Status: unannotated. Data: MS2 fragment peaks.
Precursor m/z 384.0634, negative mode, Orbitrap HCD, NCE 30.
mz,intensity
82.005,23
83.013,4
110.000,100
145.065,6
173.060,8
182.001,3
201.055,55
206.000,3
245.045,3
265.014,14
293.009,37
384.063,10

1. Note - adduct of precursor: [M-H]-
2. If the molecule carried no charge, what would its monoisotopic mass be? 385.0717
3. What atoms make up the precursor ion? C20H15ClNO5-
4. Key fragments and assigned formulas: 293.009 C13H8ClNO5-; 245.045 C13H9O5-; 83.013 C4H3O2-
5. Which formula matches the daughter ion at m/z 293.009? C13H8ClNO5-
6. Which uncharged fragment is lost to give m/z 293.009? C7H7
7. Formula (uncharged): C20H16ClNO5
8. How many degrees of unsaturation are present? 13
9. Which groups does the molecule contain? amide; methoxy; benzene ring; aryl chloride
10. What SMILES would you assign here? COc1ccc(Cl)cc1NC(=O)c1cc(=O)c(OCc2ccccc2)co1
